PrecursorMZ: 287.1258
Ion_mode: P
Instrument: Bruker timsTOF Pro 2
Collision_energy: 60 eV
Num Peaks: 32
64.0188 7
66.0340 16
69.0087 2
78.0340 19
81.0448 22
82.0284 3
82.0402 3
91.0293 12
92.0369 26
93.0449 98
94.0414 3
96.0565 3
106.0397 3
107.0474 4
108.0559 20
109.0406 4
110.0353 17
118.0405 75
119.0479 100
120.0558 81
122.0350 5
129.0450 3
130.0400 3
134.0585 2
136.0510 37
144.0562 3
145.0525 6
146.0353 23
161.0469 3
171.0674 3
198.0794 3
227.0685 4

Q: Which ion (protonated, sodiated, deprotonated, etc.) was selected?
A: [M+H]+
Q: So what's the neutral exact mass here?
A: 286.1178
Q: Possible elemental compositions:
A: C11H23ClO6 (+0.7 ppm), C10H15FN6O3 (-1.5 ppm), C13H14N6O2 (+2.4 ppm), C8H15ClN10 (+5.4 ppm); 32 CHNOPSFCl formulas within 10 ppm
Q: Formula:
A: C13H14N6O2
Q: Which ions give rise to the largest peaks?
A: 120.0558 C6H6N3+, 118.0405 C6H4N3+, 93.0449 C5H5N2+
Q: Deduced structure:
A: COCCn1ccc(NC(=O)c2ccc3nncn3c2)n1
